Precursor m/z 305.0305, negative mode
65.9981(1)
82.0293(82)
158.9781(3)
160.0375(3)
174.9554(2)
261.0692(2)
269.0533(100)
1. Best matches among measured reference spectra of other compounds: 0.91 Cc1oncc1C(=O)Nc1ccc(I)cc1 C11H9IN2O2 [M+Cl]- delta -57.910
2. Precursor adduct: [M+Cl]-
3. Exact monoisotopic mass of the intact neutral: 270.0616
4. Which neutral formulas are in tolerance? C17H12ClF (-0.2 ppm), C11H20Cl2OS (-0.3 ppm), C12H9F3N2O2 (-1.9 ppm), C15H8F2N2O (+2.3 ppm); 17 CHNOPSFCl formulas within 5 ppm
5. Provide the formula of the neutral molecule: C12H9F3N2O2
6. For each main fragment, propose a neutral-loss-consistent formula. 269.0533 C12H8F3N2O2-; 82.0293 C4H4NO-
7. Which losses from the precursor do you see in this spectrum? ClH (hydrogen chloride) to 269.0533
8. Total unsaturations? 8
9. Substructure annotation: amide, benzene ring, trifluoromethyl
10. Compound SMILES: Cc1oncc1C(=O)Nc1ccc(C(F)(F)F)cc1
11. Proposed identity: leflunomide
12. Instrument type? Orbitrap ID-X
13. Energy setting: NCE 20
